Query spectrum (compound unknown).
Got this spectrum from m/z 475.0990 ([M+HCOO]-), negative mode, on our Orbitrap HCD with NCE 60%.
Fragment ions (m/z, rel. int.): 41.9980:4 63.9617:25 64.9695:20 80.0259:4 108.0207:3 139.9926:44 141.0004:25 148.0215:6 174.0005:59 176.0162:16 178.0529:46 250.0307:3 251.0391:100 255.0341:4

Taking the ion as [M+HCOO]-, the neutral mass is 475.0990 - 44.9982 = 430.1008 Da.
Accurate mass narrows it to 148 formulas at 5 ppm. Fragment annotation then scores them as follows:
C14H19FN8O3S2 +0.6 ppm, 100%
C14H16F6N6OS -0.6 ppm, 100%
C21H22N2O4S2 -3.0 ppm, 100%
Equal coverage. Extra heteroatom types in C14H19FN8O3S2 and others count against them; C21H22N2O4S2 stands (-3.0 ppm, RDBE 12).
Explained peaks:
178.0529 C6H12NO3S-, loss of C16H11NO3S
176.0162 C9H6NOS-, loss of C13H17NO5S
174.0005 C9H4NOS-, loss of C13H19NO5S
148.0215 C8H6NS-, loss of C14H17NO6S
141.0004 C6H5O2S-, loss of C16H18N2O4S
139.9926 C6H4O2S-, loss of C16H19N2O4S
80.0259 C5H4O-, loss of C17H19N2O5S2
64.9695 HO2S-, loss of C22H22N2O4S
63.9617 O2S-, loss of C22H23N2O4S
Which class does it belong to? Benzenoids > Benzene and substituted derivatives > Benzenesulfonamides
Solution: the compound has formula C21H22N2O4S2 and SMILES CN(CC1CCCO1)S(=O)(=O)c1ccc(C(=O)Nc2ccc3sccc3c2)cc1.
